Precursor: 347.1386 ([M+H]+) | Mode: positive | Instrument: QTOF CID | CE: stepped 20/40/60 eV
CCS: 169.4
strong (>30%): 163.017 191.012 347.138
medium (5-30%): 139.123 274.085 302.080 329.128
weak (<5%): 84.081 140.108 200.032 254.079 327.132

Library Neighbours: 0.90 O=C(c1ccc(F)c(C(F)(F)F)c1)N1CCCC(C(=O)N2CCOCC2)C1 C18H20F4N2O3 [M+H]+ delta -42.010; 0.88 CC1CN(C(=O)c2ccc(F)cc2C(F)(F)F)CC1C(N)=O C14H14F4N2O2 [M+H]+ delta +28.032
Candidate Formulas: C12H28FN2O2PS2 (-0.2 ppm), C19H20F2N2S (-0.6 ppm), C13H22N4O5S (+0.7 ppm), C16H18F4N2O2 (+2.6 ppm), C18H28Cl2S (+7.1 ppm); 78 CHNOPSFCl formulas within 10 ppm
Formula: C16H18F4N2O2
Precursor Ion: C16H19F4N2O2+
Fragments: 329.128 C16H17F4N2O+, 302.080 C14H12F4NO2+, 274.085 C13H12F4NO+, 139.123 C8H15N2+
Name: N-ethyl-1-[4-fluoro-2-(trifluoromethyl)benzoyl]piperidine-3-carboxamide
Smiles: CCNC(=O)C1CCCN(C(=O)c2ccc(F)cc2C(F)(F)F)C1
